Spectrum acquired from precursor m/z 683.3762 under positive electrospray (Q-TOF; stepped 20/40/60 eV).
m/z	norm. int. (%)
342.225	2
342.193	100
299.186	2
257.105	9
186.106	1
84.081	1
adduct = [2M+H]+
formula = C18H23N5O2
precursor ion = C36H47N10O4+
smiles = C(N)(=O)NC1(c2nc(-c3cccc(CN4CCCCC4)c3)no2)CC1
